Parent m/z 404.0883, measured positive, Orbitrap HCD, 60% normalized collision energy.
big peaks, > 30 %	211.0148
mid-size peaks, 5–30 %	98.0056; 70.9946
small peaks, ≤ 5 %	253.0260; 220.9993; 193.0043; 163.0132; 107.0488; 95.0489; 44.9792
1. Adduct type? [M+H]+
2. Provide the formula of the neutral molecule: C16H16F3N3O4S
3. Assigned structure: COC(=O)C(NC(=O)COc1ccccc1)(Nc1nc(C)cs1)C(F)(F)F
